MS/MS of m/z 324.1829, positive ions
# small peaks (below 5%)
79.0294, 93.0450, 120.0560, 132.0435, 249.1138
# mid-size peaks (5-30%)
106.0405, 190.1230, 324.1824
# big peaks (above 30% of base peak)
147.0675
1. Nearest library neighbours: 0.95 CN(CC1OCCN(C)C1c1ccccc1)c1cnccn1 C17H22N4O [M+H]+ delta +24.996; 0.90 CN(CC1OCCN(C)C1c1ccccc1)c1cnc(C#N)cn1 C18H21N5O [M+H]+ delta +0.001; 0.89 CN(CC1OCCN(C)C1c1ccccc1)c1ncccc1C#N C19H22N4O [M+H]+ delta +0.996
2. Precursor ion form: [M+H]+
3. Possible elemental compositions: C10H23ClFN9 (+2.2 ppm), C18H21N5O (+3.1 ppm), C13H27FN3O3P (-5.5 ppm), C14H27ClFN3O2 (-6.1 ppm), C16H31Cl2NO (-8.2 ppm); 21 CHNOPSFCl formulas within 10 ppm
4. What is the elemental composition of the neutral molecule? C18H21N5O
5. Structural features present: tertiary amine, nitrile, benzene ring, morpholine
6. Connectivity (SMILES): CN(CC1OCCN(C)C1c1ccccc1)c1nccnc1C#N
7. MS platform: Bruker timsTOF Pro 2
8. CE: 20/40/60 eV combined
9. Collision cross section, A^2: 173.1
